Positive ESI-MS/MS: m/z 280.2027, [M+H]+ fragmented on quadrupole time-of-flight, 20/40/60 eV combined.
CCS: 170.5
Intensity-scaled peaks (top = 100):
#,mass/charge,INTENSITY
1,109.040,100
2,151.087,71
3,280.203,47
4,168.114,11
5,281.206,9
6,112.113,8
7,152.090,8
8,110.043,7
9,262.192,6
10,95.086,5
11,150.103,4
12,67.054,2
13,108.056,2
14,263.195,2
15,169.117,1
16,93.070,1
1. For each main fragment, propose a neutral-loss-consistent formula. 262.192 C15H24N3O+, 168.114 C8H14N3O+, 151.087 C8H11N2O+, 112.113 C7H14N+, 109.040 C5H5N2O+
2. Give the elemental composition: C15H25N3O2
3. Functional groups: amide, alcohol, pyrazole
4. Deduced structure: Cc1cc(C(=O)NCC2(CCO)CCC2)nn1C(C)C
